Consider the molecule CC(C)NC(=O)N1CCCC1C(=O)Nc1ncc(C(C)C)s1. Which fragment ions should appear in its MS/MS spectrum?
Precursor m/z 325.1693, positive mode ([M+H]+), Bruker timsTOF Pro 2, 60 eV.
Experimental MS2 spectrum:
strong (>30%): 70.0653 143.0645
medium (5-30%): 84.0810 101.0171 112.0758 127.0329 128.0410 129.0698 144.0937 154.0201 169.0435
weak (<5%): 145.0605
